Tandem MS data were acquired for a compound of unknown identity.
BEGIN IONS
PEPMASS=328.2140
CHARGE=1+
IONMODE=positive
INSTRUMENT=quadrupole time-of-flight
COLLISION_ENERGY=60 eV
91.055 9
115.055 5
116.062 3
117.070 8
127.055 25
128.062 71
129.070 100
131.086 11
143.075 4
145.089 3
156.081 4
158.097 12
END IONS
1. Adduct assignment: [M+H]+
2. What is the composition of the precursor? C18H26N5O+
3. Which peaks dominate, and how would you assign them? 158.097 C11H12N+, 131.086 C10H11+, 129.070 C10H9+, 128.062 C10H8+, 127.055 C10H7+, 117.070 C9H9+, 115.055 C9H7+, 91.055 C7H7+
4. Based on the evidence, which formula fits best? C18H25N5O
5. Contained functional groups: tertiary amine; benzene ring; morpholine
6. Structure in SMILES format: CC(C)(C)n1nnnc1CN1CCOC2(CCc3ccccc32)C1
